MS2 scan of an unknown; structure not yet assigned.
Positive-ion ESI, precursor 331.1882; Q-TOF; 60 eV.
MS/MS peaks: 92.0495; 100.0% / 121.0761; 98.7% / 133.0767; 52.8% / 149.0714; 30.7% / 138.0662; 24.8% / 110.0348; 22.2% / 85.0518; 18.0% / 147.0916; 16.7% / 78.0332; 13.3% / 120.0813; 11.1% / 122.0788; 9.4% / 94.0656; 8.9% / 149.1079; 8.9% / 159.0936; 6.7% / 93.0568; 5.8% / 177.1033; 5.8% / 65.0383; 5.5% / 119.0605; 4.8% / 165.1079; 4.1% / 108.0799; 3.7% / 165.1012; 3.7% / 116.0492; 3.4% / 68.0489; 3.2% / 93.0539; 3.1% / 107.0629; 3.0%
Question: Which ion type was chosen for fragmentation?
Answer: [M+H]+
Question: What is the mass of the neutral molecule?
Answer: 330.1804
Question: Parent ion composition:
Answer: C16H23N6O2+
Question: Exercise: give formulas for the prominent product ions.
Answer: 149.0714 C8H9N2O+; 138.0662 C6H8N3O+; 133.0767 C8H9N2+; 121.0761 C7H9N2+; 92.0495 C6H6N+
Question: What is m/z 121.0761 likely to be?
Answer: C7H9N2+
Question: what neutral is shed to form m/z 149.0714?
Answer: C8H14N4O
Question: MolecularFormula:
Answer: C16H22N6O2
Question: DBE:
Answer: 9
Question: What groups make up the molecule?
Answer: aniline nitrogen, urea, pyridine, morpholine, pyrazole
Question: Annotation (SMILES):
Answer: O=C(NCc1cccnc1N1CCOCC1)Nc1cnn(CC)c1
